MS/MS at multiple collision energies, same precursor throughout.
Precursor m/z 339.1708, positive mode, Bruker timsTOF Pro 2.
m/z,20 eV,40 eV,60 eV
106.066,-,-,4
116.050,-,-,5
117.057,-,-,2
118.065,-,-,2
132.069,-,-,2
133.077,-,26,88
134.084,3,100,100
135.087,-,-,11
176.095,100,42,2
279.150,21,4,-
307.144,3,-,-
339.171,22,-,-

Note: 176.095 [C10H12N2O+] is the top peak at low CE, replaced by 134.084 [C8H10N2+] once the energy is high.
1. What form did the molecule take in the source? [M+H]+
2. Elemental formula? C20H22N2O3
3. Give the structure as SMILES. COC(=O)C(Cc1ccccc1)Nc1ccc2c(c1)CCN2C(C)=O
